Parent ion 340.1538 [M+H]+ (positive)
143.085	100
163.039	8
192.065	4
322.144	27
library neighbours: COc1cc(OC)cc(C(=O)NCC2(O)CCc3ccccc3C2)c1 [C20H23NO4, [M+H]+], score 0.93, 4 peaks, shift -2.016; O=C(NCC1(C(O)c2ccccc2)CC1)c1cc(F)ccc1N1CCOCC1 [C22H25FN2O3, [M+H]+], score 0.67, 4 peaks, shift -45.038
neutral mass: 339.1471
candidate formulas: C10H19F2N7O4 (-0.4 ppm), C15H22ClN5O2 (+0.9 ppm), C20H21NO4 (-1.6 ppm), C13H23F6NS (+2.9 ppm), C11H20F3N7S (+3.6 ppm); 26 CHNOPSFCl formulas within 5 ppm
formula: C20H21NO4
neutral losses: H2O (water) to 322.144
smiles: COC(=O)c1ccc(C(=O)NCC2(O)CCc3ccccc3C2)cc1
instrument: Orbitrap ID-X
collision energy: 15% (normalized)
